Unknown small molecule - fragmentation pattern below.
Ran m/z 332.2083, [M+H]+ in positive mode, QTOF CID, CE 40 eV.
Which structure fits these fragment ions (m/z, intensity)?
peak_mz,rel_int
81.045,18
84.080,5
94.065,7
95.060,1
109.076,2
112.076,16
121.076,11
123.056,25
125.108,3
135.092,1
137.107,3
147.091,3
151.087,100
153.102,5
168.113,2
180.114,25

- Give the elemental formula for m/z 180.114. C9H14N3O+
- What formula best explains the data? C17H25N5O2
- RDBE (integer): 8
- Notes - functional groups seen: amide; pyrazole
- What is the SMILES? CCn1nc(C)c(C(=O)NCC2CCCOC2c2cn[nH]c2)c1C
